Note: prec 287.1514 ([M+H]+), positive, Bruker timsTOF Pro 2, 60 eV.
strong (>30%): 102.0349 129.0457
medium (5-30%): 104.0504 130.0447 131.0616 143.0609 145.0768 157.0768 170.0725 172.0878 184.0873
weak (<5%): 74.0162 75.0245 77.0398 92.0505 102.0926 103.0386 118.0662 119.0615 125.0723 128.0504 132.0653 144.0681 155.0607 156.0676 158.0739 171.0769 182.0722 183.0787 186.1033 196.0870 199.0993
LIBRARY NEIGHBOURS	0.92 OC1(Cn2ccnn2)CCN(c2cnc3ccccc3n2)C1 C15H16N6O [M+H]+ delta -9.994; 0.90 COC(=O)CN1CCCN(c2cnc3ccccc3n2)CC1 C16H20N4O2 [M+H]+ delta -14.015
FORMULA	C15H18N4O2
PRECURSOR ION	C15H19N4O2+
FRAGMENTS	186.1033 C11H12N3+; 184.0873 C11H10N3+; 172.0878 C10H10N3+; 170.0725 C10H8N3+; 157.0768 C10H9N2+; 143.0609 C9H7N2+; 131.0616 C8H7N2+; 129.0457 C8H5N2+
DIAGNOSTIC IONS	77.0398 = phenyl
SMILES	c1ccc2ncc(N3CCN(CCOC)C(=O)C3)nc2c1
